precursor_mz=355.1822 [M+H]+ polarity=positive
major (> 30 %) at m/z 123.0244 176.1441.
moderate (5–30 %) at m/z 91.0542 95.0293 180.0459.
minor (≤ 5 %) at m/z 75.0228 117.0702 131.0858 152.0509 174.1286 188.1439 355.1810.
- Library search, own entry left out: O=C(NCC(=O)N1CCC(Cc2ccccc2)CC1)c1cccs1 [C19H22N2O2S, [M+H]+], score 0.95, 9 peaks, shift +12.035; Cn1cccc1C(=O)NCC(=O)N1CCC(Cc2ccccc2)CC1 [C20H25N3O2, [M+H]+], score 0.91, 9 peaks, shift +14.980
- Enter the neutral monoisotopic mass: 354.1744
- Which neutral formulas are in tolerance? C14H23FN8S (-0.3 ppm), C21H23FN2O2 (+1.6 ppm), C20H28ClFO2 (-3.6 ppm), C16H21F3N6 (-8.6 ppm), C10H27N8O2PS (+9.6 ppm); 53 CHNOPSFCl formulas within 10 ppm
- Which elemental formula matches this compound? C21H23FN2O2
- Which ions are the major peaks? 123.0244 C7H4FO+; 95.0293 C6H4F+; 91.0542 C7H7+
- Structure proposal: O=C(NCC(=O)N1CCC(Cc2ccccc2)CC1)c1ccc(F)cc1
- Instrument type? Bruker timsTOF Pro 2
- CE: 20/40/60 eV combined
- Collision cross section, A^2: 193.0
